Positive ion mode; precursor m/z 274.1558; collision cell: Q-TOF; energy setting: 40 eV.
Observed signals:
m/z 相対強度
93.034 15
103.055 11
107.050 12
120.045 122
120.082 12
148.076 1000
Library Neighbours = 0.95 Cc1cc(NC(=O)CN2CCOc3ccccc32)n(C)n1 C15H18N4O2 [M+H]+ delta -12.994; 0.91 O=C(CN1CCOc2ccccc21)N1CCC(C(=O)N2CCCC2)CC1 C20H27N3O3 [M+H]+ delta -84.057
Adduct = [M+H]+
Neutral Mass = 273.1477
Formula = C15H19N3O2
Smiles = CC(C)(C)c1nnc(CN2CCOc3ccccc32)o1
Name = 4-[(5-tert-butyl-1,3,4-oxadiazol-2-yl)methyl]-3,4-dihydro-2H-1,4-benzoxazine
